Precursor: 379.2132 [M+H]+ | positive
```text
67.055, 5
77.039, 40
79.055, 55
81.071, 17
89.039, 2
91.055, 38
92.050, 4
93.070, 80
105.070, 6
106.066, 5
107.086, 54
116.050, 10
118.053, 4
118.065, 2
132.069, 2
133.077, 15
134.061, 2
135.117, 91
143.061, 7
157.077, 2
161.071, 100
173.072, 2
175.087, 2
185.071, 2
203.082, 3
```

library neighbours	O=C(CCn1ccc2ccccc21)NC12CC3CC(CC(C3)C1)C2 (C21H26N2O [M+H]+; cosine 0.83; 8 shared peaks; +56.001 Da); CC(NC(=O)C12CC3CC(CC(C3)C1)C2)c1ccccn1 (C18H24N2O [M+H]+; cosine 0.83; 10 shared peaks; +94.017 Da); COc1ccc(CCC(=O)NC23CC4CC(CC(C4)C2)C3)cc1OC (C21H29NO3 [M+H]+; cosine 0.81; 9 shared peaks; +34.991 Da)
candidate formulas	C16H31ClF4N2O (-0.5 ppm), C22H26N4O2 (+0.9 ppm), C16H32Cl2N6 (-1.7 ppm), C14H30N6O4S (+2.6 ppm), C19H27F5N2 (-9.3 ppm); 52 CHNOPSFCl formulas within 10 ppm
formula	C22H26N4O2
precursor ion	C22H27N4O2+
fragments	161.071 C9H9N2O+, 135.117 C10H15+, 133.077 C8H9N2+, 116.050 C8H6N+, 107.086 C8H11+, 93.070 C7H9+, 81.071 C6H9+, 79.055 C6H7+
rdbe	12
smiles	Cc1[nH]c(=O)c(C#N)c(C)c1CCc1nc(C23CC4CC(CC(C4)C2)C3)no1
instrument	Bruker timsTOF Pro 2
collision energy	60 eV
ccs	192.8
